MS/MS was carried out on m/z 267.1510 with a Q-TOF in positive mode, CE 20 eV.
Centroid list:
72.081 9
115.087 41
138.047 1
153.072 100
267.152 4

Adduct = [M+H]+
Formula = C14H19FN2O2
Smiles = c1cc(C(C)NC(=O)NCC(=C)C)cc(F)c1OC
